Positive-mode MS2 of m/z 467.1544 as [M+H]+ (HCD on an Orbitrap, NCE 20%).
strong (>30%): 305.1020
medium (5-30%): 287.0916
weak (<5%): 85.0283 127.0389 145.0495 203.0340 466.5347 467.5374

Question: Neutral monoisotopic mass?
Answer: 466.1475
Question: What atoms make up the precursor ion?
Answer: C22H27O11+
Question: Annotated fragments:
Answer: 305.1020 C16H17O6+, 287.0916 C16H15O5+, 203.0340 C11H7O4+, 85.0283 C4H5O2+
Question: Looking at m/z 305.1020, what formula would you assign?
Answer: C16H17O6+
Question: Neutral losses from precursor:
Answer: C6H10O5 (an anhydrohexose) to 305.1020; C6H12O6 (a hexose) to 287.0916
Question: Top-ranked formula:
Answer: C22H26O11
Question: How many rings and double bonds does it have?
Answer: 10
Question: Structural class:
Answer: Coumarins and derivatives / Furanocoumarins
Question: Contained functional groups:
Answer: alcohol; glycoside; benzene ring; furan
Question: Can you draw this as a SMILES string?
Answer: CC(C)(OC1OC(CO)C(O)C(O)C1O)C(O)COc1c2ccoc2cc2oc(=O)ccc12
Question: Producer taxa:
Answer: Prangos pabularia
